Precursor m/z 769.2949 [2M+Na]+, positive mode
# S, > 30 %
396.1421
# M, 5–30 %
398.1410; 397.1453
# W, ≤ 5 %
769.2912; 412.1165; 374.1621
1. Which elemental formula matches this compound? C18H25F2NO3S
2. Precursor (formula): C36H50F4N2NaO6S2+
3. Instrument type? Bruker timsTOF Pro 2
4. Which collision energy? 20 eV
5. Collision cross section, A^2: 269.3
